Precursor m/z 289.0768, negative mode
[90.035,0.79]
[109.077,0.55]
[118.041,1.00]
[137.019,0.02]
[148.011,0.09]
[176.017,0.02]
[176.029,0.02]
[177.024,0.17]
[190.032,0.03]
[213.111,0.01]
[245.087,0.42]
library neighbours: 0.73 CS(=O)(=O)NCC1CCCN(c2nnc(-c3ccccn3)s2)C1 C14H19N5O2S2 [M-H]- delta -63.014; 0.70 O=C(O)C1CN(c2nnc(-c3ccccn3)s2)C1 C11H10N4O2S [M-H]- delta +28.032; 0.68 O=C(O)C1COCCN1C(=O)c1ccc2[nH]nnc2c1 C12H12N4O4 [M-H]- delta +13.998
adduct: [M-H]-
formula: C13H14N4O2S
fragments: 245.087 C12H13N4S-, 177.024 C7H5N4S-, 148.011 C7H4N2S-, 90.035 C6H4N-
neutral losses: CO2 (carbon dioxide) to 245.087
smiles: O=C(O)C1CCCN(c2nnc(-c3ccccn3)s2)C1
instrument: Bruker timsTOF Pro 2
collision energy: 40 eV
ccs: 186.0
